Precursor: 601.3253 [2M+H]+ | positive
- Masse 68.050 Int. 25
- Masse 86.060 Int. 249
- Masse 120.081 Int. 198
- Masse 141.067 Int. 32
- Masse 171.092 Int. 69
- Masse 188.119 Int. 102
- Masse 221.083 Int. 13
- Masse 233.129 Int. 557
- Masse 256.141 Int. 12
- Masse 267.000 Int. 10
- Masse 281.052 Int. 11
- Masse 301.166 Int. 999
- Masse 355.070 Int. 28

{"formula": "C16H20N4O2", "fragments": "301.166 C16H21N4O2+, 233.129 C13H17N2O2+, 86.060 C4H8NO+", "smiles": "O=C(NCc1ccc(Cn2cccn2)cc1)C1CC(O)CN1", "instrument": "Bruker timsTOF Pro 2", "collision_energy": "20/40/60 eV combined", "ccs": "228.6"}
